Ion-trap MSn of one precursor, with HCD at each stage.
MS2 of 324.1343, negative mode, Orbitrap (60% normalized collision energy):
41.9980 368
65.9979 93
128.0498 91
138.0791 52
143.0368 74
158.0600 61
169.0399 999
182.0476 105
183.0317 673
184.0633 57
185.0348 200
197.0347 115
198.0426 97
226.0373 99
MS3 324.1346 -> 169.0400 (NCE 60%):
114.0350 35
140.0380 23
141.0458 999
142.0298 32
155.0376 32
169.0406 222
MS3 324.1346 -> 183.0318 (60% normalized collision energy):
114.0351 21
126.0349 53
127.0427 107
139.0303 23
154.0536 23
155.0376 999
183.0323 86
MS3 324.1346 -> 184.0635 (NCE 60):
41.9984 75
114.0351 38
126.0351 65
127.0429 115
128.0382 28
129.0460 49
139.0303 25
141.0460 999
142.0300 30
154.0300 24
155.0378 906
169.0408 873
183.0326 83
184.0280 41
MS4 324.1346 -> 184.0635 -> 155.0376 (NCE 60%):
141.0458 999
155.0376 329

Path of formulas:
C18H18N3O3- -(C8H13NO2)-> C10H5N2O-
C18H18N3O3- -(C7H13N2O)-> C11H5NO2-
C18H18N3O3- -(C7H10NO2)-> C11H8N2O- -(CH3N)-> C10H5NO-
Adduct: [M-H]-
Formula: C18H19N3O3
Smiles: c1cc(C(=O)Nc2cc(C(C)(C)C)no2)c2cc(OC)ccc2n1
